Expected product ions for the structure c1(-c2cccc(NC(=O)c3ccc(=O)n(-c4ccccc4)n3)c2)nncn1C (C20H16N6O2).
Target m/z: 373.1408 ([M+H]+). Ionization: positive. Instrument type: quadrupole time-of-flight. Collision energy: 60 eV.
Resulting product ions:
201.0783|100 (C10H9N4O+)
115.0553|36
77.0396|23 (C6H5+)
160.0520|17
90.0347|10 (C6H4N+)
159.0561|6
118.0296|6 (C7H4NO+)
174.0675|5
145.0404|5
174.0902|5
147.0795|4
146.0719|4 (C8H8N3+)
158.0725|3 (C9H8N3+)
89.0392|3
173.0834|3 (C9H9N4+)
171.0563|2 (C10H7N2O+)
